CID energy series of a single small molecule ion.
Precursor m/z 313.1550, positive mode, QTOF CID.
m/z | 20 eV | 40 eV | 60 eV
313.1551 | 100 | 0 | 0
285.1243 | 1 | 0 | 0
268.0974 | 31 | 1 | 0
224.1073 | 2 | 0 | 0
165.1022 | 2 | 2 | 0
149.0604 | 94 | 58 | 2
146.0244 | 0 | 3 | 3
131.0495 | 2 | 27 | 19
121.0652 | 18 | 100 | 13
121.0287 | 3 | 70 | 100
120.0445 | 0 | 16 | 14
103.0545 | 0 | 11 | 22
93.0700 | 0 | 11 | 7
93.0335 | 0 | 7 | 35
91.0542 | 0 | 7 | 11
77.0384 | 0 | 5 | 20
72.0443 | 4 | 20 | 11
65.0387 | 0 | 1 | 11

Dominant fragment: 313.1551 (C18H21N2O3+) at low energy, 121.0287 (C7H5O2+) at high energy.
adduct	[M+H]+
fragments	268.0974 C16H14NO3+, 149.0604 C9H9O2+, 131.0495 C9H7O+, 121.0652 C8H9O+, 121.0287 C7H5O2+, 120.0445 C7H6NO+, 103.0545 C8H7+, 93.0700 C7H9+
formula	C18H20N2O3
smiles	c1cc(C(=O)N(C)C)ccc1NC(=O)c1ccccc1OCC
